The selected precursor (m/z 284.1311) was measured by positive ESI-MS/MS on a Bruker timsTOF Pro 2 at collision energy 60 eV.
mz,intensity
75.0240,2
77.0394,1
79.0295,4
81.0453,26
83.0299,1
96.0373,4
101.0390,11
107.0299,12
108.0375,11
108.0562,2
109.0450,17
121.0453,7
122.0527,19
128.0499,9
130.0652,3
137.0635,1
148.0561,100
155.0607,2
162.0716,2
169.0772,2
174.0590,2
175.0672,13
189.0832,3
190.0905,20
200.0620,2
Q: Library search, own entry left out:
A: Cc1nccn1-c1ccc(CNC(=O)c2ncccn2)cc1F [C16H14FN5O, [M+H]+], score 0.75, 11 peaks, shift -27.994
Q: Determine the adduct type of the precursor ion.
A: [M+H]+
Q: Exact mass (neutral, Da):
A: 283.1233
Q: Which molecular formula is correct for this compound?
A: C15H14FN5
Q: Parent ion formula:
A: C15H15FN5+
Q: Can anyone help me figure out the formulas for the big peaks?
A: 190.0905 C11H11FN2+; 109.0450 C7H6F+; 81.0453 C4H5N2+
Q: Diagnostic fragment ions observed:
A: 109.0450 = fluorobenzyl
Q: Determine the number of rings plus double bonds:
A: 11
Q: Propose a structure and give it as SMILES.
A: Cc1nccn1-c1ccc(CNc2ncccn2)cc1F
